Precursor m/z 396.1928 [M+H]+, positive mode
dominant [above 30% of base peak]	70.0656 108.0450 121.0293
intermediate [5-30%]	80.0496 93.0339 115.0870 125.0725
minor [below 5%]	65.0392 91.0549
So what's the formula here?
C22H25N3O4
Any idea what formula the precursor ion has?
C22H26N3O4+
Can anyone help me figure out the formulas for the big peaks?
125.0725 C6H9N2O+; 121.0293 C7H5O2+; 115.0870 C5H11N2O+; 108.0450 C6H6NO+; 93.0339 C6H5O+; 80.0496 C5H6N+; 70.0656 C4H8N+
2D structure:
O=C(NCc1ccc(OCC2CC2)nc1)C1CCCN1C(=O)c1ccccc1O
Which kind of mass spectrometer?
Bruker timsTOF Pro 2
CE:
60 eV
CCS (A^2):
191.4
